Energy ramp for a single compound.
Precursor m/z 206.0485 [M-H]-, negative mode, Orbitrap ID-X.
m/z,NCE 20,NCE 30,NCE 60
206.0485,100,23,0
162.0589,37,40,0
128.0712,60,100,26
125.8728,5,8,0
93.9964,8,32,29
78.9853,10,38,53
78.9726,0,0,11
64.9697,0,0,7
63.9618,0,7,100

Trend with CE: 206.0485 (C7H12NO4S-) dominant early, 63.9618 (O2S-) dominant late.
Q: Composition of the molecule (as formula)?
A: C7H13NO4S
Q: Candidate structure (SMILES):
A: CS(=O)(=O)N1CCC(C(=O)O)CC1
